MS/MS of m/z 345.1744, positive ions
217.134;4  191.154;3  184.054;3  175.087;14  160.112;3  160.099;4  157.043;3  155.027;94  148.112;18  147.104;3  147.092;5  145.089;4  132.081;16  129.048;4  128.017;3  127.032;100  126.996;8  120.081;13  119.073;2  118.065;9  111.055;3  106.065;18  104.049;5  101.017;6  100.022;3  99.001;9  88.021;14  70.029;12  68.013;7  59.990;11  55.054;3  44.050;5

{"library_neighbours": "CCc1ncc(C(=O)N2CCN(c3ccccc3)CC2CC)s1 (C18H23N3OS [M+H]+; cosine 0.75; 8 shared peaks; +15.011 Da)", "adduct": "[M+H]+", "neutral_mass": "344.1671", "candidate_formulas": "C12H23F3N4O4 (0.0 ppm), C18H24N4OS (+0.1 ppm), C13H27F2N2O4P (-1.5 ppm), C16H26FN2O3P (+1.8 ppm), C13H28O10 (-3.3 ppm); 27 CHNOPSFCl formulas within 5 ppm", "formula": "C18H24N4OS", "smiles": "CCNc1ncc(C(=O)N2CCN(c3ccccc3)CC2CC)s1", "instrument": "Orbitrap ID-X", "collision_energy": "60% (normalized)"}
